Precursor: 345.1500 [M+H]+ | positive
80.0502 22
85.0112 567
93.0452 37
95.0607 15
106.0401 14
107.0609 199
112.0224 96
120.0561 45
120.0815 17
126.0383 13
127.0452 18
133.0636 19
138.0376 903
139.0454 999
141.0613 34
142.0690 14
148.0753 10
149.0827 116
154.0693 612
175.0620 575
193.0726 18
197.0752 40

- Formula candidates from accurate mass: C16H20N6OS (+2.3 ppm), C15H21F5O3 (+4.8 ppm), C18H29ClS2 (+8.1 ppm); 67 CHNOPSFCl formulas within 10 ppm
- Which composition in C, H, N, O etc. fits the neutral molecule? C16H20N6OS
- Give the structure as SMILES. Cc1cc(C)n2nc(C(=O)NCCc3csc(C(C)C)n3)nc2n1
- Instrument: Bruker timsTOF Pro 2
- Energy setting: 60 eV
- CCS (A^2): 184.7
